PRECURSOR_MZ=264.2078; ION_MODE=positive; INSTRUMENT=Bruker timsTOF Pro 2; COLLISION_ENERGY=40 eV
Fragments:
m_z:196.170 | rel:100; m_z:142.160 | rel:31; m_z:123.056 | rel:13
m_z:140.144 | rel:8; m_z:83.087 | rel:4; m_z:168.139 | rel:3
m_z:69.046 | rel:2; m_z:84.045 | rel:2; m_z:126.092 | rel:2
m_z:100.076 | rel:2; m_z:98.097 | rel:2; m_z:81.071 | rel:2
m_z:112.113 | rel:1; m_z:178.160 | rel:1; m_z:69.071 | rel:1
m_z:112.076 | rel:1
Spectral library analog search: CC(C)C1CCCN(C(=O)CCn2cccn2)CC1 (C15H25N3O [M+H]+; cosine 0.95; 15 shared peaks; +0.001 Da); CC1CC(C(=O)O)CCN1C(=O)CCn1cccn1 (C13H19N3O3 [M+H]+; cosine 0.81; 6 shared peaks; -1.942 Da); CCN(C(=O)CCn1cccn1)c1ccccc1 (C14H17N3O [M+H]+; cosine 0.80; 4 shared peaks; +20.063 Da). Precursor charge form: [M+H]+. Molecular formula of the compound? C15H25N3O. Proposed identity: 1-(4-propylazepan-1-yl)-3-(1H-pyrazol-1-yl)propan-1-one. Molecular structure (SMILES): CCCC1CCCN(C(=O)CCn2cccn2)CC1.
